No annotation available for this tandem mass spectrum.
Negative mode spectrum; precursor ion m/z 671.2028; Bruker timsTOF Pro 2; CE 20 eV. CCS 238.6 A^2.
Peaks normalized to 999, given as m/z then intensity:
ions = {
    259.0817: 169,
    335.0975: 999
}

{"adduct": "[2M-H]-", "formula": "C12H15F3N4O4", "smiles": "C(CC(=O)N1Cc2nnc(C)n2CC1C(=O)O)(OC)C(F)(F)F", "name": "3-methyl-7-(4,4,4-trifluoro-3-methoxybutanoyl)-5H,6H,7H,8H-[1,2,4]triazolo[4,3-a]pyrazine-6-carboxylic acid"}
